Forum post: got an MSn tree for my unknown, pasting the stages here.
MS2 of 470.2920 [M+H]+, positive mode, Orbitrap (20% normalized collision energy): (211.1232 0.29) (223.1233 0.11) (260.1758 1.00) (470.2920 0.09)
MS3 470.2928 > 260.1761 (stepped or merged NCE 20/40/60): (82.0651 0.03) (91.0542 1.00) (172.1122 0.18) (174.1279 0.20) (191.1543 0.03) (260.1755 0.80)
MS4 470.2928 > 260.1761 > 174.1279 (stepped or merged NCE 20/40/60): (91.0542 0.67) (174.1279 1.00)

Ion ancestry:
C29H36N5O+ -(C14H14N2)-> C15H22N3O+ -(C3H6N2O)-> C12H16N+
1. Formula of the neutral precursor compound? C29H35N5O
2. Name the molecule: N-(1-BENZYLPIPERIDIN-4-YL)-2-{4-[1-(4-METHYLPHENYL)-1H-PYRAZOL-4-YL]-1,2,3,6-TETRAHYDROPYRIDIN-1-YL}ACETAMIDE
3. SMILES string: Cc1ccc(-n2cc(C3=CCN(CC(=O)NC4CCN(Cc5ccccc5)CC4)CC3)cn2)cc1
